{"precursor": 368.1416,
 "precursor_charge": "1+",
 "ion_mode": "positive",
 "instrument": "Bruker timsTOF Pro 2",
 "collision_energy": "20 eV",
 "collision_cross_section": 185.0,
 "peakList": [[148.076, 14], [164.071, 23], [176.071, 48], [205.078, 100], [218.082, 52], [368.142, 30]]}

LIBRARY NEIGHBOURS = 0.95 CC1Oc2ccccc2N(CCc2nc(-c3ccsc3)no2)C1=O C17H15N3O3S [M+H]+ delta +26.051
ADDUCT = [M+H]+
NEUTRAL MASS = 367.1332
FORMULA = C20H18FN3O3
PRECURSOR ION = C20H19FN3O3+
FRAGMENTS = 205.078 C11H10FN2O+, 176.071 C10H10NO2+, 148.076 C9H10NO+
GROUPS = lactam, benzene ring, aryl fluoride
SMILES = Cc1ccc(-c2noc(CCN3C(=O)C(C)Oc4ccccc43)n2)cc1F
